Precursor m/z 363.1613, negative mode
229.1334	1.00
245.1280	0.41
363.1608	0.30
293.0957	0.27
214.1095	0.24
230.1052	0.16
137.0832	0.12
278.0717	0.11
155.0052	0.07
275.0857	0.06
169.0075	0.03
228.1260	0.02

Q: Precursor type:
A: [M-H]-
Q: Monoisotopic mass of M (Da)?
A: 364.1681
Q: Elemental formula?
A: C16H24N6O2S
Q: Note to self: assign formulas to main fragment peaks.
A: 293.0957 C12H15N5O2S-, 278.0717 C11H12N5O2S-, 214.1095 C11H12N5-, 137.0832 C6H9N4-
Q: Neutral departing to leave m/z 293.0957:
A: C4H8N
Q: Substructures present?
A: sulfonamide; pyridine; pyrrolidine
Q: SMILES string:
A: CC(C)c1nnc(CNc2ccc(S(=O)(=O)N3CCCC3)cn2)n1C
Q: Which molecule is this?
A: N-{[4-methyl-5-(propan-2-yl)-4H-1,2,4-triazol-3-yl]methyl}-5-(pyrrolidine-1-sulfonyl)pyridin-2-amine
Q: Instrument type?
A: Bruker timsTOF Pro 2
Q: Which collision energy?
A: 40 eV
Q: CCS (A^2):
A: 194.8
